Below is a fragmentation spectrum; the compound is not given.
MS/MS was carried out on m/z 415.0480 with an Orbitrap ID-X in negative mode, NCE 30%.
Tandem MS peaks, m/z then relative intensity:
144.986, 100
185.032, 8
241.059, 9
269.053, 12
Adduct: [M-H]-
Formula: C18H13ClF4N2O3
Name: S-23
Smiles: CC(O)(COc1ccc(Cl)c(F)c1)C(=O)Nc1ccc(C#N)c(C(F)(F)F)c1
